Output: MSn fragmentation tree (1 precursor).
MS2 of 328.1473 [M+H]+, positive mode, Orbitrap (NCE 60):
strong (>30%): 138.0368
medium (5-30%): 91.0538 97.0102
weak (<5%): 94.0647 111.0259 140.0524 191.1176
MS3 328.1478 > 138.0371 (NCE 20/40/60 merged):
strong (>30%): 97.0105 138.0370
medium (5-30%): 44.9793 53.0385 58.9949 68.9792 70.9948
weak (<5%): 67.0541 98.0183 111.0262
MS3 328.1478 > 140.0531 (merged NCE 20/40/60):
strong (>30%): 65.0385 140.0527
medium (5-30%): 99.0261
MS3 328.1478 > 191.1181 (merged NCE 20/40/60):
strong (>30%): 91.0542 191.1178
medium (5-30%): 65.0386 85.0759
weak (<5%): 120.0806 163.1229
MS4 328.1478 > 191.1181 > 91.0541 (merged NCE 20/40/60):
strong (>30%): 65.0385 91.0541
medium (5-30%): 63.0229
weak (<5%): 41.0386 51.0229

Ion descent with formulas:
C18H22N3OS+ -(C11H14N2O)-> C7H8NS+
C18H22N3OS+ -(C11H12N2O)-> C7H10NS+
C18H22N3OS+ -(C7H7NS)-> C11H15N2O+ -(C4H8N2O)-> C7H7+
Q: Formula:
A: C18H21N3OS
Q: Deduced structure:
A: O=C1CN(Cc2nc3c(s2)CCC3)CCN1Cc1ccccc1
